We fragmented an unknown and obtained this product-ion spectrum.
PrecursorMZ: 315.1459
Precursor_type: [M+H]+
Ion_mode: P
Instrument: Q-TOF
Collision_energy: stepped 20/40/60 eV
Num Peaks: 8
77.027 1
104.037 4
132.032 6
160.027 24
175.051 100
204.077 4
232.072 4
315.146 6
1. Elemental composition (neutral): C16H18N4O3
2. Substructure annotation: amide, lactam, methoxy, pyridine, pyrazole
3. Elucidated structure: COc1cccn2ncc(C(=O)N3CC(=O)N(CC4CC4)C3)c12
